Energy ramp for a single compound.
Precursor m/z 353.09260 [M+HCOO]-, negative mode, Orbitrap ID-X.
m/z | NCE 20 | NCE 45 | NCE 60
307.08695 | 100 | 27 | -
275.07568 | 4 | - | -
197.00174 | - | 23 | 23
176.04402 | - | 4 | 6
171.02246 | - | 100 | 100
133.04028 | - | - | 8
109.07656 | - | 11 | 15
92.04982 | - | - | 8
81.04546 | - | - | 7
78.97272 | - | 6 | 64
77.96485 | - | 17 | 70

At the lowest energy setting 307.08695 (C13H15N4O3S-) is the base peak; at the highest, 171.02246 (C6H7N2O2S-) is.
Formula	C13H16N4O3S
Smiles	CCn1ncc(C(=O)Nc2ccc(S(N)(=O)=O)cc2)c1C
